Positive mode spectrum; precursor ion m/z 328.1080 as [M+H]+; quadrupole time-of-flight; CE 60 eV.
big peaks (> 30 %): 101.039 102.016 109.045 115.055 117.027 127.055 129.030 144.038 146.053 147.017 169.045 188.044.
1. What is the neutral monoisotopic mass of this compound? 327.0995
2. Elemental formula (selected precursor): C15H14F4N3O+
3. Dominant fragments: 127.055 C7H8FO+
4. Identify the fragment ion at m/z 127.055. C7H8FO+
5. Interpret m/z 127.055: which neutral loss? C8H6F3N3
6. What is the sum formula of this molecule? C15H13F4N3O
7. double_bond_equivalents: 9
8. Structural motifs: aniline nitrogen, benzene ring, morpholine, pyrimidine, trifluoromethyl, aryl fluoride
9. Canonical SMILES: Fc1ccc(C2CN(c3nccc(C(F)(F)F)n3)CCO2)cc1
